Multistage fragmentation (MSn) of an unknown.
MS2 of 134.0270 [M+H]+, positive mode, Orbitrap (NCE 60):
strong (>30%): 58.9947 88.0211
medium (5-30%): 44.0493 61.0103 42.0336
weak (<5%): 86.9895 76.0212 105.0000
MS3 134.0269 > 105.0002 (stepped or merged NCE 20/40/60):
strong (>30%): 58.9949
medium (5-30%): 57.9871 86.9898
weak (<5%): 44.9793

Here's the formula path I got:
C4H8NO2S+ -(CH3N)-> C3H5O2S+
1. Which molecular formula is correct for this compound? C4H7NO2S
2. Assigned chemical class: Organic acids and derivatives > Carboxylic acids and derivatives
3. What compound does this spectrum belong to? Timonacic
4. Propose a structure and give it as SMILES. C1SCNC1C(=O)O
